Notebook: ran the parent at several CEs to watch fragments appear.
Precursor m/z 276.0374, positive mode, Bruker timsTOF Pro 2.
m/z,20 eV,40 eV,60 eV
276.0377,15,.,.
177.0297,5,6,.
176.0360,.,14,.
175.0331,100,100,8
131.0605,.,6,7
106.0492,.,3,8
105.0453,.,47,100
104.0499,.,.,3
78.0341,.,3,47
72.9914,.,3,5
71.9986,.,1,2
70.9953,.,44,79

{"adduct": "[M+H]+", "fragments": "175.0331 C9H7N2S+; 78.0341 C5H4N+", "formula": "C11H9N5S2", "name": "N-{[2-(pyridin-2-yl)-1,3-thiazol-4-yl]methyl}-1,3,4-thiadiazol-2-amine", "smiles": "c1ccc(-c2nc(CNc3nncs3)cs2)nc1"}
